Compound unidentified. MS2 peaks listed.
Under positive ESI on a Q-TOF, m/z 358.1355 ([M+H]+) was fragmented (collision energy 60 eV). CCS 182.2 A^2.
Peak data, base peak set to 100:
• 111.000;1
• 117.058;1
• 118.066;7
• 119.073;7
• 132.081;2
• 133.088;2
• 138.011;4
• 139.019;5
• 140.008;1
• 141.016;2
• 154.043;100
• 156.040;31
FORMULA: C16H24ClN3O2S
RDBE: 6
SMILES: CC1CCN(S(=O)(=O)N2CCN(c3ccc(Cl)cc3)CC2)CC1
NAME: 1-(4-chlorophenyl)-4-[(4-methylpiperidin-1-yl)sulfonyl]piperazine
